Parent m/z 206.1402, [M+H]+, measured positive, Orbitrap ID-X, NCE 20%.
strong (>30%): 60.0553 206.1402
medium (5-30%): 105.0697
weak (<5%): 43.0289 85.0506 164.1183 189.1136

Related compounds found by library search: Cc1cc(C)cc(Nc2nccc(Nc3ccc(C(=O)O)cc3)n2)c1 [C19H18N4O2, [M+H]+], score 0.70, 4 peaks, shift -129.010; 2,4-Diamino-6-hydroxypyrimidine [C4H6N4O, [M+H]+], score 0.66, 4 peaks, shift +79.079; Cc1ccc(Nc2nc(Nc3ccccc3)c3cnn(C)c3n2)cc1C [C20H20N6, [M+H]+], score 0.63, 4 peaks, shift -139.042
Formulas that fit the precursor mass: C10H15N5 (+0.9 ppm), C7H16FN5O (-4.7 ppm)
Best-fit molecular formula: C10H15N5
Precursor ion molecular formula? C10H16N5+
Major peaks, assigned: 189.1136 C10H13N4+, 105.0697 C8H9+, 60.0553 CH6N3+
Top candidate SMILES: NC(N)=NC(N)=NCCc1ccccc1
Structure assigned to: Phenformin
